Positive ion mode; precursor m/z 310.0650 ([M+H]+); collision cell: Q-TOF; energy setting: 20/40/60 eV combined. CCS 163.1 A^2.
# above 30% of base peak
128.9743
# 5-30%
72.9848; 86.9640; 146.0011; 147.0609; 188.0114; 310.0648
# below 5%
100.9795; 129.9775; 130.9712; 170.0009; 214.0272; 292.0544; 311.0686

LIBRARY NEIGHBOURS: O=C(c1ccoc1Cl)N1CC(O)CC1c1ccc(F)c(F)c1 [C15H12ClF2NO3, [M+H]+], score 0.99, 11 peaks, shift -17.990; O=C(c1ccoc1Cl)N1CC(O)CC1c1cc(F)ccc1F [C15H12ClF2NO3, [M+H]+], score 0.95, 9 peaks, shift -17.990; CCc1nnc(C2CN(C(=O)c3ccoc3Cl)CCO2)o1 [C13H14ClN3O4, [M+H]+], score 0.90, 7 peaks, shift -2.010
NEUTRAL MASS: 309.0568
FORMULA: C15H13ClFNO3
SMILES: O=C(c1ccoc1Cl)N1CC(O)CC1c1ccc(F)cc1
